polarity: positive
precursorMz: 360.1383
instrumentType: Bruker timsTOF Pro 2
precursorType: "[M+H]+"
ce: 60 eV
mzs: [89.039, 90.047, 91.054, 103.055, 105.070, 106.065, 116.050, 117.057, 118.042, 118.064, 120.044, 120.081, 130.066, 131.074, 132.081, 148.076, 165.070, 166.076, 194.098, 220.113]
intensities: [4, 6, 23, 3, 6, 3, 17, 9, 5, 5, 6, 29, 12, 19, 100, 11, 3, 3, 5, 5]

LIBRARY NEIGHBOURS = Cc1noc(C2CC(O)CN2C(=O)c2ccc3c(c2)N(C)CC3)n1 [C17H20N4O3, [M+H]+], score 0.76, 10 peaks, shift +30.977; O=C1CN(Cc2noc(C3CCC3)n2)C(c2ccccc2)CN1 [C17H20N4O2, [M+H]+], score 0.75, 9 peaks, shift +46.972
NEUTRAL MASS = 359.1304
CANDIDATE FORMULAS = C10H20ClF6N5 (-0.3 ppm), C18H21N3O3S (+1.8 ppm), C18H24ClF2NS (+6.7 ppm), C10H19F6N3O4 (+8.5 ppm); 80 CHNOPSFCl formulas within 10 ppm
FORMULA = C18H21N3O3S
FRAGMENTS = 132.081 C9H10N+, 120.081 C8H10N+, 91.054 C7H7+
DIAGNOSTIC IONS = 91.054 = benzyl/tropylium
SMILES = CNC(=O)c1ccc(CN2CCCc3ccc(S(N)(=O)=O)cc32)cc1
